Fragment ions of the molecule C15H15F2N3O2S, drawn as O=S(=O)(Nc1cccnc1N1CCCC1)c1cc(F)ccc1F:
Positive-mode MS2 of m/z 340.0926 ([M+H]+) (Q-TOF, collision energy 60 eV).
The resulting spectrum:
mz Int. Ion
70.066 2 C4H8N+
93.045 4
94.053 6 C5H6N2+
108.069 22 C6H8N2+
119.061 18 C7H7N2+
120.056 100 C6H6N3+
121.077 25 C7H9N2+
134.072 21 C7H8N3+
145.077 2
